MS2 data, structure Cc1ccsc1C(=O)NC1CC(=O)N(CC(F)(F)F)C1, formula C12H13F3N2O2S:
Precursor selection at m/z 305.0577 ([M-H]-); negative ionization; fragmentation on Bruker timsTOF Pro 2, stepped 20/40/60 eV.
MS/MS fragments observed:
70.996 = 23
96.003 = 6
97.012 = 100 C5H5S-
124.021 = 3 C6H3FNO-
140.018 = 11 C6H6NOS-
144.026 = 9
152.033 = 3 C5H5F3NO-
207.037 = 2
285.051 = 3 C12H11F2N2O2S-
305.058 = 99 C12H12F3N2O2S-
CCS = 165.8
